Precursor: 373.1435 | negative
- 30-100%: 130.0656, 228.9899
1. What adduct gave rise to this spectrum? [M+Cl]-
2. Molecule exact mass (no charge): 338.1743
3. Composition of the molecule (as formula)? C19H22N4O2
4. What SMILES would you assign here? Cc1ccc2[nH]c(C(=O)NC3CCCc4c3cnn4CCO)cc2c1
5. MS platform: Orbitrap ID-X
6. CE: NCE 60%
